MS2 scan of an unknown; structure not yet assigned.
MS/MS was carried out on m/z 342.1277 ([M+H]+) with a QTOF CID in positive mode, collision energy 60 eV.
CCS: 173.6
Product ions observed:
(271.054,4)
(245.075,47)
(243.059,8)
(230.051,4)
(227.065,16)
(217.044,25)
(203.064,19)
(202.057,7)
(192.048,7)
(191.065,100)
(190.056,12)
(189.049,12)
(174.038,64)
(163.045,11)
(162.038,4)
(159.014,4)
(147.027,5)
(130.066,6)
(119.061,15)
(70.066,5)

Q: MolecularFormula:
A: C18H19N3O2S
Q: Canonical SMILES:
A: Cc1csc(-c2cccc(NC(=O)C3CC(=O)N(C4CC4)C3)c2)n1
